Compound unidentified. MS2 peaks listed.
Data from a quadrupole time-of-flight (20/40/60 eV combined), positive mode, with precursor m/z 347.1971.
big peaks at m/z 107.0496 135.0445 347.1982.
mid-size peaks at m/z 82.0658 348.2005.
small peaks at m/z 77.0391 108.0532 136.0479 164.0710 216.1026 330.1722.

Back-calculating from [M+H]+, 347.1971 - 1.0073 yields a neutral mass of 346.1898 Da.
Searched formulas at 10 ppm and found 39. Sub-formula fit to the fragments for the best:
C12H26N8O2S -0.3 ppm, 81%
C19H26N2O4 +1.6 ppm, 86%
C13H27N6O3P +4.6 ppm, 79%
C12H23FN8O3 +6.1 ppm, 80%
C15H22N8O2 +9.4 ppm, 78%
The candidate C19H26N2O4 wins on explained fragment intensity; error +1.6 ppm, RDBE 8.
Fragment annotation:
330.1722 C19H24NO4+, loss of ammonia (H3N)
135.0445 C8H7O2+, loss of C11H20N2O2
107.0496 C7H7O+, loss of C12H20N2O3
82.0658 C5H8N+, loss of C14H19NO4
77.0391 C6H5+, loss of C13H22N2O4; phenyl
Matched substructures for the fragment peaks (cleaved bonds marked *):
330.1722 *C(=O)C1CCOC1CC1CCN(Cc2ccc(C(=O)O)cc2)CC1
135.0445 *Cc1ccc(C(=O)O)cc1
107.0496 *C(=O)c1ccc(*)cc1
82.0658 *C1CCN(*)CC1
The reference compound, NC(=O)C1CCOC1CC1CCN(Cc2ccc(C(=O)O)cc2)CC1, has the formula C19H26N2O4.
